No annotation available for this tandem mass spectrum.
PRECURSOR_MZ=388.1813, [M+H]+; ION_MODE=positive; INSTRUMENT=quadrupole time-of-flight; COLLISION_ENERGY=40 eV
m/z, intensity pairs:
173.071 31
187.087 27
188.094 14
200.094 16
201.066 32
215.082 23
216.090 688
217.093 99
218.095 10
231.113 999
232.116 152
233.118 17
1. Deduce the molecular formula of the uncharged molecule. C19H25N5O2S
2. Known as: N-[(3,5-dimethoxyphenyl)(1-methyl-1H-imidazol-2-yl)methyl]-3-(2-methylpropyl)-1,2,4-thiadiazol-5-amine
3. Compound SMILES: COc1cc(OC)cc(C(Nc2nc(CC(C)C)ns2)c2nccn2C)c1
